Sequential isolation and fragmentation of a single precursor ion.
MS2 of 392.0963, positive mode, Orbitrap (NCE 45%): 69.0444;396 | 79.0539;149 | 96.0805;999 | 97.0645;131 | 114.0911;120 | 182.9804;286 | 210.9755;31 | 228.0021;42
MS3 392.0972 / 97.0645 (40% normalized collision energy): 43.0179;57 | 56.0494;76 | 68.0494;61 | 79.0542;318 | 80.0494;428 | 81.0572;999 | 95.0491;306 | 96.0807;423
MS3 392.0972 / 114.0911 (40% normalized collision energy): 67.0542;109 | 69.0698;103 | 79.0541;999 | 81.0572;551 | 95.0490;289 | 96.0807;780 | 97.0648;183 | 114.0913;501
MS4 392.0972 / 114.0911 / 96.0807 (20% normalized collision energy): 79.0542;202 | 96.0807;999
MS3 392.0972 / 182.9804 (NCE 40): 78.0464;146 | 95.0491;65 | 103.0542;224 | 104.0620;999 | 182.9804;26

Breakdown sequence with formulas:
C18H23BrN3O2+, minus C12H14BrN3O gives C6H9O+
C18H23BrN3O2+, minus C12H11BrN2O gives C6H12NO+, minus H2O gives C6H10N+
C18H23BrN3O2+, minus C10H15N3O2 gives C8H8Br+
- Adduct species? [M+H]+
- State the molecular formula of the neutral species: C18H22BrN3O2
- Structure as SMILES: c1ccc(CCC(=O)NC2CC(Cn3ccnc3)CC2O)cc1Br
